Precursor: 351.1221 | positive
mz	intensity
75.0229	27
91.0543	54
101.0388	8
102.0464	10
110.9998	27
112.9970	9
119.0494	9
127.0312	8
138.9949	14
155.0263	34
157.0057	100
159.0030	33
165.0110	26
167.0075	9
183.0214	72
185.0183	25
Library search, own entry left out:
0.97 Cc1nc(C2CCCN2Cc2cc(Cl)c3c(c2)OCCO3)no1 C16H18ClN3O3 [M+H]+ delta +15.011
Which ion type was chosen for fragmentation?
[M+H]+
What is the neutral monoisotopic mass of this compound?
350.1146
Determine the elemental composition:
C16H19ClN4O3
Which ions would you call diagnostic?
91.0543 = benzyl/tropylium
Translate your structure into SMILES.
COC1CN(Cc2cc(Cl)c3c(c2)OCCO3)CC1c1c[nH]nn1
Instrument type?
Bruker timsTOF Pro 2
Which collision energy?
60 eV
CCS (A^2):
183.8
